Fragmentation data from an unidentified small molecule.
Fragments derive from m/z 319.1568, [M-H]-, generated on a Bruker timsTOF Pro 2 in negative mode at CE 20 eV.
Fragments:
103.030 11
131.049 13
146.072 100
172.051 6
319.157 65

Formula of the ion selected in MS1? C19H19N4O-. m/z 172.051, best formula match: C9H6N3O-. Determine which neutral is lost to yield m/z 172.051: C10H13N. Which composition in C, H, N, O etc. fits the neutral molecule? C19H20N4O. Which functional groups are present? amide, nitrile, benzene ring, pyridine. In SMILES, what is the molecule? CN(CC(=O)NCC1(c2ccccc2)CC1)c1ccc(C#N)cn1.
